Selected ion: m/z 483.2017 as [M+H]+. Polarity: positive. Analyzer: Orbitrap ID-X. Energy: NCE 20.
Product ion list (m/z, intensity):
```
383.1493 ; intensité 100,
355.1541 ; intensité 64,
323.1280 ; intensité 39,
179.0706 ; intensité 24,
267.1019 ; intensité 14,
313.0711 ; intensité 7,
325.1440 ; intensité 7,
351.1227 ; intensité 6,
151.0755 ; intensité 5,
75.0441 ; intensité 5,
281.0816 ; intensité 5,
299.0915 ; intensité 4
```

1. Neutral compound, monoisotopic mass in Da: 482.1941
2. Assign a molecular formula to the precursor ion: C27H31O8+
3. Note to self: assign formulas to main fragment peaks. 383.1493 C22H23O6+; 355.1541 C21H23O5+; 351.1227 C21H19O5+; 325.1440 C20H21O4+; 323.1280 C20H19O4+; 313.0711 C17H13O6+; 267.1019 C17H15O3+; 179.0706 C10H11O3+
4. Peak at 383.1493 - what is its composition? C22H23O6+
5. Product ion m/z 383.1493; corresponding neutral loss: C5H8O2
6. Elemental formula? C27H30O8
7. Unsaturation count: 13
8. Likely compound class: Phenylpropanoids and polyketides > Tannins > Hydrolyzable tannins
9. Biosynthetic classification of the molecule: Shikimates and Phenylpropanoids > Lignans > Dibenzocyclooctadienes lignans
10. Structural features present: ester; ketone; methoxy; benzene ring
11. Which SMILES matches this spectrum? CC=C(C)C(=O)OC1c2cc3c(c4c2C2(CO4)C(=O)C(OC)=C(OC)C=C2CC(C)C1C)OCO3
12. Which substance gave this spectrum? Heteroclitin D
